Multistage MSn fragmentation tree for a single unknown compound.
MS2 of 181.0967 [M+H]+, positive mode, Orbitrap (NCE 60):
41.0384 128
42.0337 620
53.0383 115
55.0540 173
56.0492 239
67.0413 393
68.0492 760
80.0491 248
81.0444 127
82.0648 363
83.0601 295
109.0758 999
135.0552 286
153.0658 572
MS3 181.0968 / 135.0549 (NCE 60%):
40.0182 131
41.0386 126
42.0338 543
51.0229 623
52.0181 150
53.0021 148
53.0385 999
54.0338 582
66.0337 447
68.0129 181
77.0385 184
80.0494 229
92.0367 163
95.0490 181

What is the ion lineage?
C9H13N2O2+, minus C2H6O gives C7H7N2O+
Q: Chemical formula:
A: C9H12N2O2
Q: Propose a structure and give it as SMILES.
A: Cn1ncc(C(=O)O)c1C1CCC1
